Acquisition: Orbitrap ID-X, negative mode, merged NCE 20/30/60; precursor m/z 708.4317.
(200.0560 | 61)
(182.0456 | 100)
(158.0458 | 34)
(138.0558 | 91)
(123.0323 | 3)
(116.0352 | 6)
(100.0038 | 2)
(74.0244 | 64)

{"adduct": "[M-H]-", "neutral_mass": "709.4401", "formula": "C38H63NO11", "fragments": "200.0560 C8H10NO5-; 182.0456 C8H8NO4-; 158.0458 C6H8NO4-; 138.0558 C7H8NO2-; 116.0352 C4H6NO3-; 74.0244 C2H4NO2-", "class": "Prenol lipids / Triterpenoids", "np_class": "Terpenoids / Triterpenoids / Lanostane, Tirucallane and Euphane triterpenoids", "smiles": "CC(O)(CC(=O)NCC(=O)O)CC(=O)OC1C(O)CC2(C)C3=C(CCC2C1(C)C)C1(C)CCC(C(CO)CCC(O)C(C)(C)O)C1(C)C(O)C3", "name": "Fasciculic acid C", "reported_from": "Hypholoma fasciculare"}
